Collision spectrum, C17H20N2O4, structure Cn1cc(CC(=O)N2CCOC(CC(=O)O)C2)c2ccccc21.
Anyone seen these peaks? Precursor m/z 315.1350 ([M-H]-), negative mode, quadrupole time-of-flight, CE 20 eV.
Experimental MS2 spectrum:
144.0662 / 63% (C6H10NO3-); 170.0605 / 9% (C11H8NO-); 188.0717 / 67%; 231.1136 / 3% (C13H15N2O2-); 315.1347 / 100% (C17H19N2O4-)
Ion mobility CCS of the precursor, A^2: 182.4
